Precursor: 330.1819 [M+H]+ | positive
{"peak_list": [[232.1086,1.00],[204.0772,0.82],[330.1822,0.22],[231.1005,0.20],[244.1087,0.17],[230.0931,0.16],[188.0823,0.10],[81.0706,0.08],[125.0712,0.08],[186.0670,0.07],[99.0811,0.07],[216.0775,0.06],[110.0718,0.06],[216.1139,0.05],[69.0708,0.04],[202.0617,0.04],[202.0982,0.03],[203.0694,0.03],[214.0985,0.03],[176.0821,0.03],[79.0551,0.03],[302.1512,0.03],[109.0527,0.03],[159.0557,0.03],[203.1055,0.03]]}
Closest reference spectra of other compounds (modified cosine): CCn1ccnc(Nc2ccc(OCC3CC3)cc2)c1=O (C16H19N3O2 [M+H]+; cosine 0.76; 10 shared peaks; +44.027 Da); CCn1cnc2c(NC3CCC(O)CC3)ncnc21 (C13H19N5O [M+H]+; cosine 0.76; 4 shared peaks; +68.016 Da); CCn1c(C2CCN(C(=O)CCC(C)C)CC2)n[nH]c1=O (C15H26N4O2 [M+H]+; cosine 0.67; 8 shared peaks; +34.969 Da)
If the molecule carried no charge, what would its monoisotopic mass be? 329.1739
Formula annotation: C18H23N3O3
Structure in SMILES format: CCn1ccnc(Nc2ccc(OCC3CCOCC3)cc2)c1=O
MS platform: Bruker timsTOF Pro 2
Energy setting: 40 eV
CCS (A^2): 192.9
